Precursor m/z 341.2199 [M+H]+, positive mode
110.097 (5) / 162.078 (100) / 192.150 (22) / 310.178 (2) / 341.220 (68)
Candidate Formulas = C14H33N2O5P (-0.3 ppm), C17H24N8 (+0.7 ppm), C12H30FN6O2P (-7.5 ppm), C15H32O8 (+8.5 ppm), C17H29FN4S (+8.6 ppm); 26 CHNOPSFCl formulas within 10 ppm
Formula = C17H24N8
Fragments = 192.150 C11H18N3+; 162.078 C7H8N5+; 110.097 C7H12N+
Groups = tertiary amine; piperidine; imidazole; pyrazole; pyrimidine
Smiles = CN(CC1CCCN(C)C1c1ccnn1C)c1ncnc2nc[nH]c12
Name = N-methyl-N-{[(2R,3S)-1-methyl-2-(1-methyl-1H-pyrazol-5-yl)piperidin-3-yl]methyl}-7H-purin-6-amine
Instrument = Bruker timsTOF Pro 2
Collision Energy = 20 eV
Ccs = 179.5
